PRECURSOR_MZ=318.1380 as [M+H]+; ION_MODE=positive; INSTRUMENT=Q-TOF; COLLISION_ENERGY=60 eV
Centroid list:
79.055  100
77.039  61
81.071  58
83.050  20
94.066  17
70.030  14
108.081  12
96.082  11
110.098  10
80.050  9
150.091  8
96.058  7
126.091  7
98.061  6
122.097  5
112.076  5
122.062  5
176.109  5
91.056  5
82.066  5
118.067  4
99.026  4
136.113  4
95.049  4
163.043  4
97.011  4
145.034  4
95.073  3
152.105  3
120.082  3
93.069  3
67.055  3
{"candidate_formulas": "C14H23NO5S (+3.2 ppm), C17H20ClN3O (+3.9 ppm), C13H26Cl2FNO2 (-5.5 ppm), C12H17F6N3 (-6.1 ppm), C9H21F2N5O3S (-8.2 ppm); 39 CHNOPSFCl formulas within 10 ppm", "formula": "C14H23NO5S", "precursor_ion": "C14H24NO5S+", "smiles": "CCC1(C(=O)N2CCOC3(CCS(=O)(=O)CC3)C2)COC1"}
